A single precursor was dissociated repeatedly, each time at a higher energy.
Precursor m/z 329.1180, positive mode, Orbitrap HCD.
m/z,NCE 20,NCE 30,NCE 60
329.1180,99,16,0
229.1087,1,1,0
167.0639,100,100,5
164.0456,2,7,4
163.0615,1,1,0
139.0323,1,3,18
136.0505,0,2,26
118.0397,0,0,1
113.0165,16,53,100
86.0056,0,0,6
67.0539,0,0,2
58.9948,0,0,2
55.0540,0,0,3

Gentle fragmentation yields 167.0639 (C8H11N2S+) as the main ion, while stronger fragmentation makes 113.0165 (C4H5N2S+) the main ion.
Q: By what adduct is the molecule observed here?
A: [M+H]+
Q: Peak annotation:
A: 167.0639 C8H11N2S+, 139.0323 C6H7N2S+, 113.0165 C4H5N2S+
Q: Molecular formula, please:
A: C15H16N6OS
Q: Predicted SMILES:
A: O=C(NC1CCN(c2nccs2)CC1)c1ccc2[nH]cnc2n1
